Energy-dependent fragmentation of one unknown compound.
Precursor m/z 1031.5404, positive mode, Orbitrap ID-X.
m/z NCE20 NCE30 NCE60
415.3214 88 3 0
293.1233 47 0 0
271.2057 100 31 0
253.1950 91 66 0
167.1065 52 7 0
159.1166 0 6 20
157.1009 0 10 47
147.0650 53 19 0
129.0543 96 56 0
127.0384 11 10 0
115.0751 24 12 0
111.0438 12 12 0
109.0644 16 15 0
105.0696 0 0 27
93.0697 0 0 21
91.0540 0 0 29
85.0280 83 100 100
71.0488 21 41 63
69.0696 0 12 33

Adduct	[M+H-H2O]+
Fragments	293.1233 C12H21O8+; 147.0650 C6H11O4+; 129.0543 C6H9O3+; 127.0384 C6H7O3+; 111.0438 C6H7O2+; 85.0280 C4H5O2+; 71.0488 C4H7O+; 69.0696 C5H9+
Formula	C51H84O22
Smiles	CC(CCC1(O)OC2CC3C4CC=C5CC(OC6OC(CO)C(OC7OC(C)C(O)C(O)C7O)C(O)C6OC6OC(C)C(O)C(O)C6O)CCC5(C)C4CCC3(C)C2C1C)COC1OC(CO)C(O)C(O)C1O
Reported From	Tribulus terrestris, Trigonella foenum-graecum, Asparagus officinalis, Dioscorea collettii and others
